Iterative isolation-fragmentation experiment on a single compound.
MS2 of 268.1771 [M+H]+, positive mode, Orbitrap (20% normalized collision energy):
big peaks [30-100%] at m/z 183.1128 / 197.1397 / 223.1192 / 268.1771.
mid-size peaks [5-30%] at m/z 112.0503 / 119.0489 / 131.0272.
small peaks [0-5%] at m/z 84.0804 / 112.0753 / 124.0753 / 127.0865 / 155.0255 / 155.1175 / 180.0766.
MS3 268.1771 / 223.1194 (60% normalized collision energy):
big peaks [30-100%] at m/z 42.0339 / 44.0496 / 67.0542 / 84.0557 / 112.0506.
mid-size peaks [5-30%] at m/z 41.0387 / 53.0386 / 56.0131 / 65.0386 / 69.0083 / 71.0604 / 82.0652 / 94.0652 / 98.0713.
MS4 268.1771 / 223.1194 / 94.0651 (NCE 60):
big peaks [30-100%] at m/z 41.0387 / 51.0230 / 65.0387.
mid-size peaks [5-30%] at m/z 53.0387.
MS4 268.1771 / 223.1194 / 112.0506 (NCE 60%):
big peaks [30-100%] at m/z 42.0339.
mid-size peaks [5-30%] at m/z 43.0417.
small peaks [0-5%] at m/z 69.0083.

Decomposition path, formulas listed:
C12H22N5O2+, minus C2H7N gives C10H15N4O2+, minus C4H7N3O2 gives C6H8N+
C12H22N5O2+, minus C2H7N gives C10H15N4O2+, minus C6H9NO gives C4H6N3O+
{"formula": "C12H21N5O2", "smiles": "CCNC(=O)N1CCCC(c2nc(N(C)C)no2)C1"}
